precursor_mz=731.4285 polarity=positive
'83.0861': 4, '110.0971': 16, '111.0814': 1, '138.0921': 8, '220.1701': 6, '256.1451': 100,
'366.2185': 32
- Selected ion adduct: [2M+H]+
- Neutral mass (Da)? 365.2103
- Provide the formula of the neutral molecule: C22H27N3O2
- What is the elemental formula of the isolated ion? C44H55N6O4+
- SMILES: c1(C23CCCC2CN(C(=O)CC2CCCC2)C3)nc(-c2ccccc2)no1
- Instrument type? Bruker timsTOF Pro 2
- CE: 60 eV
- CCS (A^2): 273.5
